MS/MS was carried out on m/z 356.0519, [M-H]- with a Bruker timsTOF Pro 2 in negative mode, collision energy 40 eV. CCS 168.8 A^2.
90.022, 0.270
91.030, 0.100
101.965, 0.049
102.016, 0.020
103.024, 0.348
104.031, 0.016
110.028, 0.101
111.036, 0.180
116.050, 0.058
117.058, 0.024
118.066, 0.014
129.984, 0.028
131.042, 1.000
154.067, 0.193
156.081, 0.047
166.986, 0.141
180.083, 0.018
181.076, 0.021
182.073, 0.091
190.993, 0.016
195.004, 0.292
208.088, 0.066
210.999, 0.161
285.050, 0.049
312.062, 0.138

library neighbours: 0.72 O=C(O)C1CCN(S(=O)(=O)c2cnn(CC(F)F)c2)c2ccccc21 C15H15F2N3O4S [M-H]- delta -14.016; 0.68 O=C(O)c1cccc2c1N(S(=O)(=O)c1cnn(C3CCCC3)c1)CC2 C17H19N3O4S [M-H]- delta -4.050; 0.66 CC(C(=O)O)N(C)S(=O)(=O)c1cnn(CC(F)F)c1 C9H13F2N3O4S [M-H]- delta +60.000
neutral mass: 357.0595
formula: C14H13F2N3O4S
fragments: 195.004 C5H5F2N2O2S-, 131.042 C5H5F2N2-, 90.022 C5H2N2-
smiles: n1(CC(F)F)cc(S(=O)(=O)N2CCc3cccc(C(=O)O)c32)cn1
